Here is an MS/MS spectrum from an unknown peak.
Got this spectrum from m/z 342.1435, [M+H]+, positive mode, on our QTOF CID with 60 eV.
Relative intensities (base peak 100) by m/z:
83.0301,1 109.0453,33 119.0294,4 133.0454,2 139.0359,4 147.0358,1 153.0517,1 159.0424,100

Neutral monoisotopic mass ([M+H]+): 342.1435 - 1.0073 = 341.1362 Da
56 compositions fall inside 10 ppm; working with C16H18F3N3O2 (+3.3 ppm; RDBE 8).
The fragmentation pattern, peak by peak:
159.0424 C8H6F3+, loss of C8H13N3O2
139.0359 C8H5F2+, loss of C8H14FN3O2
119.0294 C8H4F+, loss of C8H15F2N3O2
109.0453 C7H6F+, loss of C9H13F2N3O2
Bond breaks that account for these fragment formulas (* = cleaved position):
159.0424 *Cc1ccc(C(F)(F)F)cc1
Conclusion: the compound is FC(F)(F)c1ccc(CC(CC)C(=O)NC(C)c2ncon2)cc1, formula C16H18F3N3O2.
